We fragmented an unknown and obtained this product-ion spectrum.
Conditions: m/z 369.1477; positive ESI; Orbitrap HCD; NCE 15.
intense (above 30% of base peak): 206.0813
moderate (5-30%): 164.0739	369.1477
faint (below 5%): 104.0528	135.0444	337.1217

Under [M+H]+, neutral M equals 369.1477 - 1.0073 = 368.1404 Da.
53 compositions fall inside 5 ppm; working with C17H24N2O5S (-0.5 ppm; RDBE 7).
Peak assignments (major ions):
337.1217 C16H21N2O4S+, loss of methanol (CH4O)
206.0813 C11H12NO3+, loss of C6H13NO2S
164.0739 C6H14NO2S+, loss of C11H11NO3
135.0444 C8H7O2+, loss of C9H18N2O3S; methylenedioxybenzyl or methoxybenzoyl
104.0528 C4H10NS+, loss of C13H15NO5
Bond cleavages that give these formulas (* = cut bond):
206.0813 *C(=O)CCNC(=O)c1cccc(OC)c1
164.0739 *NC(CCSC)C(=O)OC
135.0444 *C(=O)c1cccc(OC)c1
104.0528 *NC(*)CCSC
Taken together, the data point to C(=O)(NCCC(=O)NC(CCSC)C(=O)OC)c1cccc(OC)c1 (C17H24N2O5S).
